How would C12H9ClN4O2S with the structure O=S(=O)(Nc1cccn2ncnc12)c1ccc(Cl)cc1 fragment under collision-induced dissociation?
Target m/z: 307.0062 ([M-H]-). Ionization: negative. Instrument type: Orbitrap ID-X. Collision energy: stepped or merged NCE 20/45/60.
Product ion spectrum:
mz,intensity
105.0326,33
126.9949,26
131.0355,141
132.0433,64
133.0511,515
174.9616,58
216.0324,31
241.0275,40
243.0433,94
307.0061,999
